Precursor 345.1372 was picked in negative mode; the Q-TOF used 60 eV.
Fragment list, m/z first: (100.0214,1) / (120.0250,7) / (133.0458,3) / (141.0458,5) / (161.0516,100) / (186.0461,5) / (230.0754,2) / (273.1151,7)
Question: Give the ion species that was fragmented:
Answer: [M-H]-
Question: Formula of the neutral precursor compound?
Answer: C17H19FN4O3
Question: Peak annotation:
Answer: 186.0461 C10H5FN3-; 161.0516 C9H6FN2-; 141.0458 C9H5N2-
Question: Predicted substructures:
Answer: amide; carbamate; benzene ring; piperazine; pyrazole; aryl fluoride
Question: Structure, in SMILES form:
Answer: CCOC(=O)N1CCN(C(=O)c2cc(-c3ccc(F)cc3)[nH]n2)CC1
